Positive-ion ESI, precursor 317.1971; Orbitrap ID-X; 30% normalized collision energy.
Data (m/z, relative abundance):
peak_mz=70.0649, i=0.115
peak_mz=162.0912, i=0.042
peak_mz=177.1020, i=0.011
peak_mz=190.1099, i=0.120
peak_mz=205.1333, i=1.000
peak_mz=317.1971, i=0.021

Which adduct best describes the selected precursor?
[M+H]+
State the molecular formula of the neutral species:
C17H24N4O2
Major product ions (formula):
205.1333 C12H17N2O+; 190.1099 C11H14N2O+; 162.0912 C10H12NO+; 70.0649 C4H8N+
What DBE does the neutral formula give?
8
Top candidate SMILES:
COc1ccccc1N1CCN(Cc2nc(C(C)C)no2)CC1
Putative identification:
1-(2-methoxyphenyl)-4-{[3-(propan-2-yl)-1,2,4-oxadiazol-5-yl]methyl}piperazine
